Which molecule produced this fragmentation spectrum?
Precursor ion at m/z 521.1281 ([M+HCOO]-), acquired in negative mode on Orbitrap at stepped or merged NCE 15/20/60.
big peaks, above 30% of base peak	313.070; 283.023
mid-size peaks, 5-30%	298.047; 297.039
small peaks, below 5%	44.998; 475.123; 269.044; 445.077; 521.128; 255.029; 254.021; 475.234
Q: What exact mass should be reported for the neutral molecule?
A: 476.1319
Q: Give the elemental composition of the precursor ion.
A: C24H25O13-
Q: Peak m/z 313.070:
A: C17H13O6-
Q: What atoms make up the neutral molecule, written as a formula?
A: C23H24O11
Q: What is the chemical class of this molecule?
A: Phenylpropanoids and polyketides > Flavonoids > Flavonoid glycosides
Q: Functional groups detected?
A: phenol, alcohol, methoxy, glycoside, benzene ring
Q: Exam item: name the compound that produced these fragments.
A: Cirsimarin
Q: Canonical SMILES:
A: C(O)C1OC(Oc2ccc(-c3cc(=O)c4c(O)c(OC)c(OC)cc4o3)cc2)C(O)C(O)C1O
Q: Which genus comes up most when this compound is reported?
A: Cirsium
